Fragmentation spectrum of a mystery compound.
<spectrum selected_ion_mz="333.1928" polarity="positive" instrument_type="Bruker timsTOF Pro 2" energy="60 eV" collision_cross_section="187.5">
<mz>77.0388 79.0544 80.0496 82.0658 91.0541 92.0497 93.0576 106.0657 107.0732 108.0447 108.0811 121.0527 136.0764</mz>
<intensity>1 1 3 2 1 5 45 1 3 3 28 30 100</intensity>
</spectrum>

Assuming [M+H]+, what neutral mass results? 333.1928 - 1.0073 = 332.1855 Da.
Candidates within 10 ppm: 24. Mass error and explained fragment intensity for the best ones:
C10H24N10OS 0.0 ppm, 100%
C14H25FN4O4 -1.4 ppm, 100%
C17H24N4O3 +2.1 ppm, 100%
C15H26F2N4S +2.7 ppm, 100%
Equal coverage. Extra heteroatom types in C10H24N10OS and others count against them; C17H24N4O3 stands (+2.1 ppm, RDBE 8).
Main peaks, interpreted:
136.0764 C8H10NO+, loss of C9H15N3O2
108.0811 C7H10N+, loss of C10H15N3O3
107.0732 C7H9N+, loss of C10H16N3O3
93.0576 C6H7N+, loss of C11H18N3O3
92.0497 C6H6N+, loss of C11H19N3O3
The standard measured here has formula C17H24N4O3 and structure CCc1c(C(=O)NCC2CC(c3nc(C)no3)CC2O)ccn1C.
